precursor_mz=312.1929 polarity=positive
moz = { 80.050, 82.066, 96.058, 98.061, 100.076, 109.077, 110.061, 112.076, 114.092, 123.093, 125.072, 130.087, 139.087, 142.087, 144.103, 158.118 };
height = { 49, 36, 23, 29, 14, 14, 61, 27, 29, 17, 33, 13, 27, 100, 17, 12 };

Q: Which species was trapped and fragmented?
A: [M+H]+
Q: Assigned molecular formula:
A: C15H25N3O4
Q: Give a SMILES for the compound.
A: COCC1CC(OC)CN1C(=O)COc1c(C)nn(C)c1C
Q: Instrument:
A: Bruker timsTOF Pro 2
Q: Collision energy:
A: 40 eV
Q: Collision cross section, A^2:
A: 176.1
